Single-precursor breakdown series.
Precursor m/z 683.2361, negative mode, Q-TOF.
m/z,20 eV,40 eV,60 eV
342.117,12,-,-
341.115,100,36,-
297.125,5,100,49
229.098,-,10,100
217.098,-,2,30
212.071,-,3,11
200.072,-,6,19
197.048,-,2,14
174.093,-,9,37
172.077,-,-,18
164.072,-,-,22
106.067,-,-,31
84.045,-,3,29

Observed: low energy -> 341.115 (C18H17N2O5-) base peak; high energy -> 229.098 (C13H13N2O2-) base peak.
{"adduct": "[2M-H]-", "formula": "C18H18N2O5", "smiles": "CN(C(=O)C1CC1)c1ccccc1C(=O)NCc1ccc(C(=O)O)o1", "name": "5-({[2-(N-methylcyclopropaneamido)phenyl]formamido}methyl)furan-2-carboxylic acid"}
